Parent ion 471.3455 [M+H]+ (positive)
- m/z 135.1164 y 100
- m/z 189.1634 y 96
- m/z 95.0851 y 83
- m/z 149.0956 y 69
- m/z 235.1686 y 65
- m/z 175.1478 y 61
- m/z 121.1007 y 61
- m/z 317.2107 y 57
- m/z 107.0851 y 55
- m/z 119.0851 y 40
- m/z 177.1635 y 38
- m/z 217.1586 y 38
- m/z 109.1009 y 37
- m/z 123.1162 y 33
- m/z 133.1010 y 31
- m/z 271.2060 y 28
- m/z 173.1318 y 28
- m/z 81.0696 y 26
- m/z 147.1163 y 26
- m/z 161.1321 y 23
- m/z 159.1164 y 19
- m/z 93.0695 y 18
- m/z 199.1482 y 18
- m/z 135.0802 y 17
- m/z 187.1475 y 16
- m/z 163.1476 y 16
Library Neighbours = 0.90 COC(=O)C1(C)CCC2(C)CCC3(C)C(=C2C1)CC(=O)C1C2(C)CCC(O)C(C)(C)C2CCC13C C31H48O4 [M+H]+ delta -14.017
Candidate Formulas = C21H45F3N6S (+0.8 ppm), C30H46O4 (-2.9 ppm), C31H44F2O (+4.7 ppm), C25H49F3O2S (-4.9 ppm); 26 CHNOPSFCl formulas within 5 ppm
Formula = C30H46O4
Fragments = 235.1686 C15H23O2+; 189.1634 C14H21+; 149.0956 C10H13O+; 135.1164 C10H15+; 95.0851 C7H11+
Rdbe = 8
Class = Prenol lipids / Triterpenoids
Groups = carboxylic acid; ketone; alcohol
Smiles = CC12CCC3C(C)(C)C(O)CCC3(C)C1C(=O)C=C1C3CC(C)(C(=O)O)CCC3(C)CCC12C
Main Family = Fabaceae
Instrument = Orbitrap ID-X
Collision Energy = NCE 45%
